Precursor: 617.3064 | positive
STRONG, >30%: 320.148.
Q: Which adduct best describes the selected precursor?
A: [2M+Na]+
Q: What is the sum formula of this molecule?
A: C16H19N5O
Q: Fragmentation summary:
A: 320.148 C16H19N5NaO+
Q: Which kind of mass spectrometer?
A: Bruker timsTOF Pro 2
Q: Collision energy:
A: stepped 20/40/60 eV
Q: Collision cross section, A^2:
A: 240.4
